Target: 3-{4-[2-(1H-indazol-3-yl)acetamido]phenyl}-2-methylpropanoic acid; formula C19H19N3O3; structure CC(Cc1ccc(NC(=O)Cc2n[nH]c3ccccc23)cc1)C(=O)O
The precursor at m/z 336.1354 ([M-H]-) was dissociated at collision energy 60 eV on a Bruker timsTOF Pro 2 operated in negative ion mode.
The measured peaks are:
131.061 100 "C8H7N2-"
130.053 15 "C8H6N2-"
101.039 8 "C8H5-"
102.034 8 "C7H4N-"
117.046 7 "C7H5N2-"
118.030 2 "C7H4NO-"
